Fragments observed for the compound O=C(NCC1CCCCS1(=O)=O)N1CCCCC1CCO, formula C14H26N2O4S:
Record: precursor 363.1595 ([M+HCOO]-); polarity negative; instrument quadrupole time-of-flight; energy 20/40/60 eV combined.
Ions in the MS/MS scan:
strong (>30%): 171.1137 317.1539
medium (5-30%): 133.0331
Ion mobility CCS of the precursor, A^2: 193.6
